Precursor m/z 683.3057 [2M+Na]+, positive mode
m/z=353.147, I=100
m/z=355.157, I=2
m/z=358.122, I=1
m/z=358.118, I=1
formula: C18H22N2O4
rdbe: 9
instrument: Bruker timsTOF Pro 2
collision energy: 20 eV
ccs: 250.9
